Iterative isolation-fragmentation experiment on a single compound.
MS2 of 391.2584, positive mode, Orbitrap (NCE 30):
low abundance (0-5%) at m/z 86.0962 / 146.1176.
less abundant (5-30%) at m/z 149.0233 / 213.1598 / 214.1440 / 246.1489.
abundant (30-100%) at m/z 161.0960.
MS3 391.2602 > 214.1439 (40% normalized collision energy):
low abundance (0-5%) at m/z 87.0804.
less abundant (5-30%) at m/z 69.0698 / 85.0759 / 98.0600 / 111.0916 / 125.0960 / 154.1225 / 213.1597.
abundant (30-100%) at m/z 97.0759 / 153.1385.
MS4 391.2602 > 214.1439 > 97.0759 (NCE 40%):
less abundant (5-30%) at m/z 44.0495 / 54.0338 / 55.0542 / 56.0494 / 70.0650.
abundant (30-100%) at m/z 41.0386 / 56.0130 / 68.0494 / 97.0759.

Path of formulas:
C22H35N2O4+ -(C11H15NO)-> C11H20NO3+
Q: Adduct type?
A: [M+H]+
Q: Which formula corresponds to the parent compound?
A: C22H34N2O4
Q: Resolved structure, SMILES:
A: COC(=O)C(CC(C)C)NC(=O)CCCNC(=O)c1ccc(C(C)(C)C)cc1
